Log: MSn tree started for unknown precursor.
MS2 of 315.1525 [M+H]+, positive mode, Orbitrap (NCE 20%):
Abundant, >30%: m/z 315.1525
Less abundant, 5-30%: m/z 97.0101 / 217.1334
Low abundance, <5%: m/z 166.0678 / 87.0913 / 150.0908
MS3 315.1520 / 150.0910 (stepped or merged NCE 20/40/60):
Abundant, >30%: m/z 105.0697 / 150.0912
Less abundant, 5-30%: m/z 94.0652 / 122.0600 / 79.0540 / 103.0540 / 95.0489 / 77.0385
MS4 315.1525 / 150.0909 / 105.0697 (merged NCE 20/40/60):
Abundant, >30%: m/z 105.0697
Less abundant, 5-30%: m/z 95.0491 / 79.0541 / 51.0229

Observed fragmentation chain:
C18H23N2OS+, minus C9H11NS gives C9H12NO+, minus CH3NO gives C8H9+
formula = C18H22N2OS
smiles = Cc1cccc(CC(=O)NC2CCN(Cc3ccsc3)C2)c1
